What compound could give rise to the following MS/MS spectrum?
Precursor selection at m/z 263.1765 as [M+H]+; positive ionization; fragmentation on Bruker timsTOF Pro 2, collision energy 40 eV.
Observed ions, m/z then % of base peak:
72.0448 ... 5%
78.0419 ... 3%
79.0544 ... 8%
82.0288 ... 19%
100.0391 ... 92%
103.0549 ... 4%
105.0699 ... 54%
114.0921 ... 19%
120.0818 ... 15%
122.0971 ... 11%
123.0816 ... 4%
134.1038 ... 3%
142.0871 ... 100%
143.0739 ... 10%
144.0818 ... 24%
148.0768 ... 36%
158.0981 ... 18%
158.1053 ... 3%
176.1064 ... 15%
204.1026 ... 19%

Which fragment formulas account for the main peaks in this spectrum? 204.1026 C12H14NO2+; 148.0768 C9H10NO+; 144.0818 C10H10N+; 142.0871 C7H12NO2+; 114.0921 C6H12NO+; 105.0699 C8H9+; 100.0391 C4H6NO2+; 82.0288 C4H4NO+. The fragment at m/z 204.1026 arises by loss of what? C3H9N. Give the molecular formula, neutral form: C15H22N2O2. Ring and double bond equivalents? 6. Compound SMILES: CCCNC(=O)CCC(=O)Nc1c(C)cccc1C. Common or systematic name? N'-(2,6-dimethylphenyl)-N-propylbutanediamide.
